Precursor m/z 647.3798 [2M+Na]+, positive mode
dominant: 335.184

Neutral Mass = 312.1950
Formula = C18H24N4O
Fragments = 335.184 C18H24N4NaO+
Instrument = Bruker timsTOF Pro 2
Collision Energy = 40 eV
Ccs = 253.9
